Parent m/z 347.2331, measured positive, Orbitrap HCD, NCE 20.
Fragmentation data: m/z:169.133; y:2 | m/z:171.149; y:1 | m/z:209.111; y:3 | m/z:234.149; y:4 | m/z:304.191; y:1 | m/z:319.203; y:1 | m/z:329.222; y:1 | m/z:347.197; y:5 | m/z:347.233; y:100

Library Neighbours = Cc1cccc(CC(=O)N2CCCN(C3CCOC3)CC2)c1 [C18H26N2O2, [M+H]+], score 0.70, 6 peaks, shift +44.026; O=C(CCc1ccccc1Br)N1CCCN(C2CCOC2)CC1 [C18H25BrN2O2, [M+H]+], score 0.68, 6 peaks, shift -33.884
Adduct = [M+H]+
Formula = C20H30N2O3
Fragments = 234.149 C14H20NO2+
Smiles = CC(C)c1ccc(OCC(=O)N2CCCN(C3CCOC3)CC2)cc1
